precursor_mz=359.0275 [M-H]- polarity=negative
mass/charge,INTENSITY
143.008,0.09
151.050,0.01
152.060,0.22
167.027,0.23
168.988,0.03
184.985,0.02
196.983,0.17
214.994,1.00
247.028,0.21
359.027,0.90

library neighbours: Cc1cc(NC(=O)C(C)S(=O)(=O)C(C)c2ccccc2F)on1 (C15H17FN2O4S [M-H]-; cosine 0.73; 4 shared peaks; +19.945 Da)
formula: C14H14ClFN2O4S
smiles: CC(C(=O)Nc1cc(C)no1)S(=O)(=O)Cc1c(F)cccc1Cl
name: 2-[(2-chloro-6-fluorophenyl)methanesulfonyl]-N-(3-methyl-1,2-oxazol-5-yl)propanamide
instrument: Bruker timsTOF Pro 2
collision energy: 20 eV
ccs: 179.0
